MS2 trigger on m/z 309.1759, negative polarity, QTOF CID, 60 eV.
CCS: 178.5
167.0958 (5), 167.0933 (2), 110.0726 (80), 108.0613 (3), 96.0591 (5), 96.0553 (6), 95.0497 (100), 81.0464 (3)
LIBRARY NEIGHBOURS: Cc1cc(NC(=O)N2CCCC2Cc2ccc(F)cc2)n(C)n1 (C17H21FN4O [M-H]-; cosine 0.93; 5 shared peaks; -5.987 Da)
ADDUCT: [M-H]-
NEUTRAL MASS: 310.1827
CANDIDATE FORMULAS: C15H26N4OS (+1.4 ppm), C14H28ClFN2O2 (+2.7 ppm), C10H21F3N8 (-3.1 ppm), C12H24F2N4O3 (+4.9 ppm); 19 CHNOPSFCl formulas within 10 ppm
FORMULA: C15H26N4OS
PRECURSOR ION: C15H25N4OS-
FRAGMENTS: 110.0726 C5H8N3-, 95.0497 C6H7O-, 81.0464 C4H5N2-
GROUPS: amide; secondary amine; thioether; pyrazole
SMILES: CCSC1CCCCC1NCC(=O)Nc1cc(C)nn1C
